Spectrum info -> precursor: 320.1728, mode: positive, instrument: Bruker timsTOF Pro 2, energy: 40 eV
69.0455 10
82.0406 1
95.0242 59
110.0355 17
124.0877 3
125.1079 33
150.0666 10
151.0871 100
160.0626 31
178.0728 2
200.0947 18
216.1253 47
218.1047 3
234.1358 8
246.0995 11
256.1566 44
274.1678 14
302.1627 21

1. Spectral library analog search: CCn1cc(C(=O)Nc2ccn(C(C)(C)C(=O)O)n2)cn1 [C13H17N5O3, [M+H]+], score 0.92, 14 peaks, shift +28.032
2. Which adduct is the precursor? [M+H]+
3. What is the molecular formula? C15H21N5O3
4. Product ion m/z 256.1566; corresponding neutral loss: CH4O3
5. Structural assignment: CC(C)Cn1cc(C(=O)Nc2ccn(C(C)(C)C(=O)O)n2)cn1
